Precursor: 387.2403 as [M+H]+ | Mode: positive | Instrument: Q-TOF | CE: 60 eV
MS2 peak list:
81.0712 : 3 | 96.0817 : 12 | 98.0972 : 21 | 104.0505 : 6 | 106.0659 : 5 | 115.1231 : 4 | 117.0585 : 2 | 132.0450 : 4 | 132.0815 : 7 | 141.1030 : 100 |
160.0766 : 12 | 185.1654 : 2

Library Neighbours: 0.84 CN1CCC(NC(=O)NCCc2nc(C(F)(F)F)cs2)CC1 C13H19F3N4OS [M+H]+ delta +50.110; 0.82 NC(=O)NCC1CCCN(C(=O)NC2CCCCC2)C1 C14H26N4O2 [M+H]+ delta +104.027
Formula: C21H30N4O3
Rdbe: 9
Groups: amide, lactam, urea, benzene ring, piperidine
Smiles: CC(C)C(=O)NCC1CCCN(C(=O)NC2CCN(c3ccccc3)C2=O)C1
